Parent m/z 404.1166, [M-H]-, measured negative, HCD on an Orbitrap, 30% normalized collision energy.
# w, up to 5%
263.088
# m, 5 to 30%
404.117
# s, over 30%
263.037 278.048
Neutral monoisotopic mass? 405.1246. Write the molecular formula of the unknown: C20H23NO6S. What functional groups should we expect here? carboxylic acid, methoxy, sulfonamide, benzene ring. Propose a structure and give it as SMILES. COc1ccccc1Oc1ccc(S(=O)(=O)NC2(C(=O)O)CCCCC2)cc1.
